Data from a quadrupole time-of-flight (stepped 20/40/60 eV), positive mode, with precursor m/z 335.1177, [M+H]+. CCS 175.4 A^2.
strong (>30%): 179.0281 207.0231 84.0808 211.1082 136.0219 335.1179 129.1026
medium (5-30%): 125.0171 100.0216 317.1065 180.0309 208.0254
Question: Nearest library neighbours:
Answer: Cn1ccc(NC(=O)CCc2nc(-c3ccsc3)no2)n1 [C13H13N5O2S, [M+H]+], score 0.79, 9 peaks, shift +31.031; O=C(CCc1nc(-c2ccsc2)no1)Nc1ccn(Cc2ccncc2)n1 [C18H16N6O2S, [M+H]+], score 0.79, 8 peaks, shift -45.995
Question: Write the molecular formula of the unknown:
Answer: C15H18N4O3S
Question: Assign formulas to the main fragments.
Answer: 207.0231 C9H7N2O2S+; 179.0281 C8H7N2OS+; 129.1026 C6H13N2O+; 125.0171 C5H5N2S+; 84.0808 C5H10N+
Question: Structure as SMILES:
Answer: O=C(CCc1nc(-c2ccsc2)no1)NC1CCCCNC1=O
Question: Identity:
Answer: N-(2-oxoazepan-3-yl)-3-[3-(thiophen-3-yl)-1,2,4-oxadiazol-5-yl]propanamide
